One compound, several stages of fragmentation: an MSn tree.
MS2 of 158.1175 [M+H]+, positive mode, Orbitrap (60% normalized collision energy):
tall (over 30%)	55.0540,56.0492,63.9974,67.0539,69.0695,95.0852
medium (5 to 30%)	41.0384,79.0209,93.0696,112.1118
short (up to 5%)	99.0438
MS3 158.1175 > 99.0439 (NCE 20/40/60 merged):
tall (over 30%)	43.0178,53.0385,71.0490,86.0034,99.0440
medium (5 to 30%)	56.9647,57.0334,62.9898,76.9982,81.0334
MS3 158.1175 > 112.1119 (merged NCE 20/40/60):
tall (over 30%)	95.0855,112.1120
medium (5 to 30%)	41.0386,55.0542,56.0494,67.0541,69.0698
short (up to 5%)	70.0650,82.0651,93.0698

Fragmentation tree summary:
C8H16NO2+ -(C3H9N)-> C5H7O2+
C8H16NO2+ -(CH2O2)-> C7H14N+
1. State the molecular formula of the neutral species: C8H15NO2
2. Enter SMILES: CC1CCC(C(=O)O)NC1C
